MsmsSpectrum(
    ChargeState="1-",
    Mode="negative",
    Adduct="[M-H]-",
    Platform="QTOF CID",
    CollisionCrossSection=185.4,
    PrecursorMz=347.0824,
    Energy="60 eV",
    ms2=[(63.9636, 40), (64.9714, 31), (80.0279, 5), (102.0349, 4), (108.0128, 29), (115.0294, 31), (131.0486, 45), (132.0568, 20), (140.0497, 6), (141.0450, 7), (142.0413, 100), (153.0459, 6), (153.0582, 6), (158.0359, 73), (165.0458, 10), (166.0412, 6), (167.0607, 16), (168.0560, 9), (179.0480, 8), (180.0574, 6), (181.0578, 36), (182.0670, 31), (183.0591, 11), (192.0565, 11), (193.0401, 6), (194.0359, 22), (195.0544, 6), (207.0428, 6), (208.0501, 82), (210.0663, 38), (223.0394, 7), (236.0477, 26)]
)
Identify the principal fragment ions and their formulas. 210.0663 C12H8N3O-, 208.0501 C12H6N3O-, 158.0359 C8H4N3O-, 142.0413 C8H4N3-, 63.9636 O2S-
Which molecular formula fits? C15H16N4O4S
List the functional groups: amide; sulfonamide; benzene ring; furan; pyrazole
Structure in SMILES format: Cc1oc(S(=O)(=O)N(C)C)cc1C(=O)Nc1ccc2c[nH]nc2c1
Compound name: 5-(dimethylsulfamoyl)-N-(2H-indazol-6-yl)-2-methylfuran-3-carboxamide
